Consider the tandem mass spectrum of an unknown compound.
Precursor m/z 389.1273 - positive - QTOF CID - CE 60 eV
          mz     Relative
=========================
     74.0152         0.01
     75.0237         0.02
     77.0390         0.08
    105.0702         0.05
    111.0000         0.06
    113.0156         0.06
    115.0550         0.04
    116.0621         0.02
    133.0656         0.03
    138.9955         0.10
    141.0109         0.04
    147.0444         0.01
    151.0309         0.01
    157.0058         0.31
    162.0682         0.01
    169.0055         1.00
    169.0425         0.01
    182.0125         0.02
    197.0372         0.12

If [M+H]+ is correct, the neutral compound is 389.1273 - 1.0073 = 388.1200 Da.
The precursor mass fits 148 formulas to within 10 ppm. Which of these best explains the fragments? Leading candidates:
C18H20N4O4S -1.3 ppm, 100%
C19H26Cl2O4 -2.0 ppm, 100%
C20H21ClN2O4 +2.7 ppm, 100%
Explained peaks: C20H21ClN2O4 ties C19H26Cl2O4. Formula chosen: C20H21ClN2O4 (+2.7 ppm, RDBE 11).
Assigned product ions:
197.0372 C10H10ClO2+, loss of C10H12N2O2
169.0055 C8H6ClO2+, loss of C12H16N2O2
157.0058 C7H6ClO2+, loss of C13H16N2O2
138.9955 C7H4ClO+, loss of C13H18N2O3
77.0390 C6H5+, loss of C14H17ClN2O4; phenyl
Substructure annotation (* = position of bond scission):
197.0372 *Cc1cc(Cl)c2c(c1)OCCCO2
77.0390 *c1ccccc1*
The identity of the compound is CNC(=O)C1CN(Cc2cc(Cl)c3c(c2)OCCCO3)c2ccccc2O1, formula C20H21ClN2O4.
